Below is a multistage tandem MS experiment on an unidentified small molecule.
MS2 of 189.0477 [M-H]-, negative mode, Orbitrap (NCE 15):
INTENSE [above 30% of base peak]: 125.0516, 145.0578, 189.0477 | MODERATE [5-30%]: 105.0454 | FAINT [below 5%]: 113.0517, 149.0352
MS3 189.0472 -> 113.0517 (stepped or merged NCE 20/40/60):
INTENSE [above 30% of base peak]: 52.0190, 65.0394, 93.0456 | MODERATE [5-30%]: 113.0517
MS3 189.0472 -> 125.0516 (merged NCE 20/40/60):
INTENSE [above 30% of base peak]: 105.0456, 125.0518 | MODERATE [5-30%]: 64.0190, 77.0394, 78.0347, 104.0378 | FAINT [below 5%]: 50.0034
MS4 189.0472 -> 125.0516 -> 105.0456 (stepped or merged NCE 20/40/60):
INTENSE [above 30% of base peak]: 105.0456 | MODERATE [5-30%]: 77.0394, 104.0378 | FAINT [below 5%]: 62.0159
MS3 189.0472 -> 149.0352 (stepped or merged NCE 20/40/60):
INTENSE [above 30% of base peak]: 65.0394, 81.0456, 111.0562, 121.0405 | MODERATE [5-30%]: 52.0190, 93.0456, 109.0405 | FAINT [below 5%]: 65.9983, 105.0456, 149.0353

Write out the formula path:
C7H7F2N2O2- -(C2HFO2)-> C5H6FN2-
C7H7F2N2O2- -(CHFO2)-> C6H6FN2- -(FH)-> C6H5N2-
C7H7F2N2O2- -(F2H2)-> C7H5N2O2-
1. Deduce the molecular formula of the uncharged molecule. C7H8F2N2O2
2. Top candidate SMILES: Cc1cc(C(F)F)n(CC(=O)O)n1
